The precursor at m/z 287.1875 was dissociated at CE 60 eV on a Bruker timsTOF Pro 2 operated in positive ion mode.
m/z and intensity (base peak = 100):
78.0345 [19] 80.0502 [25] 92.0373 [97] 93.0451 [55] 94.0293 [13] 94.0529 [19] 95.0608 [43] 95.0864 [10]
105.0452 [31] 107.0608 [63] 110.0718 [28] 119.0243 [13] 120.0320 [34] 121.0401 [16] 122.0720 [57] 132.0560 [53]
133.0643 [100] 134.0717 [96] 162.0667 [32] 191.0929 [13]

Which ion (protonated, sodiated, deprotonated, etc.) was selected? [M+H]+
What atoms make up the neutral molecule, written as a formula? C16H22N4O
Suggested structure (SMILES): Cc1nnc2ccc(C(=O)N(C)CC3CCCCC3)cn12
